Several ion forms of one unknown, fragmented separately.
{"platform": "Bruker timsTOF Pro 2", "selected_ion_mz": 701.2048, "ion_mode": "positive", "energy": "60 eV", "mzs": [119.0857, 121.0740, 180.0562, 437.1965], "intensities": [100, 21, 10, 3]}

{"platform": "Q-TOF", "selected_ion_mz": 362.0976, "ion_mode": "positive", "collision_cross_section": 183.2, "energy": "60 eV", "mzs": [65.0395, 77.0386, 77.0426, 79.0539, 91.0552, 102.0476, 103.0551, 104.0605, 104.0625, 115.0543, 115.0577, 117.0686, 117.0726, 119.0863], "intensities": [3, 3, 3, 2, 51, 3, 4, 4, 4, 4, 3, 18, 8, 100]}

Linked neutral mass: 339.1078 from 701.2048 as [2M+Na]+, 339.1084 from 362.0976 as [M+Na]+
Formula	C15H21N3O2S2
Fragments	from the [M+Na]+ precursor, 119.0863 C9H11+, 104.0625 C8H8+, 103.0551 C8H7+, 91.0552 C7H7+
Name	5-[(2,6-dimethylphenyl)methanesulfonyl]-N-(2-methylpropyl)-1,3,4-thiadiazol-2-amine
Smiles	Cc1cccc(C)c1CS(=O)(=O)c1nnc(NCC(C)C)s1
